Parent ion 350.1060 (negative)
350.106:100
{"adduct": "[M+Cl]-", "neutral_mass": "315.1365", "candidate_formulas": "C12H27ClNO4P (-0.1 ppm), C12H21N5O3S (+0.3 ppm), C13H27Cl2NO3 (-0.6 ppm), C10H23FN3O5P (+2.1 ppm); 17 CHNOPSFCl formulas within 5 ppm", "formula": "C12H21N5O3S", "precursor_ion": "C12H21ClN5O3S-", "instrument": "Orbitrap ID-X", "collision_energy": "merged NCE 15/20/60"}
